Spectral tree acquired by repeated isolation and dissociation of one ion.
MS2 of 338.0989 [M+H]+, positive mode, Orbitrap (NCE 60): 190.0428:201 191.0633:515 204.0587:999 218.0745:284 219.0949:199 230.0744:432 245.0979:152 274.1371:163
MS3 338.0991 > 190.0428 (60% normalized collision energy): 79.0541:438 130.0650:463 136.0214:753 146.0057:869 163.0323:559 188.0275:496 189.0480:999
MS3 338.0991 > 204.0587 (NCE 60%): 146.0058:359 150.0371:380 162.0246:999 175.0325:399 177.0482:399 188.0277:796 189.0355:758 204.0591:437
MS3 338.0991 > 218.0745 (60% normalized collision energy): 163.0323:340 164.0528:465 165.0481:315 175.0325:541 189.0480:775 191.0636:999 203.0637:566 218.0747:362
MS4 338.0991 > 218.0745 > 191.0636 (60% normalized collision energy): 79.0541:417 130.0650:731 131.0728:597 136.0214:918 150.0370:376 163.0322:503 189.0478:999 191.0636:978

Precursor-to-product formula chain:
C15H20N3O2S2+ -(C6H12O2S)-> C9H8N3S+
C15H20N3O2S2+ -(C5H10O2S)-> C10H10N3S+
C15H20N3O2S2+ -(C4H8O2S)-> C11H12N3S+ -(CHN)-> C10H11N2S+
Q: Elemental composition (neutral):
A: C15H19N3O2S2
Q: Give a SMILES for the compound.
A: CC1(C)CN(c2ncnc3sc4c(c23)CCC4)CCS1(=O)=O
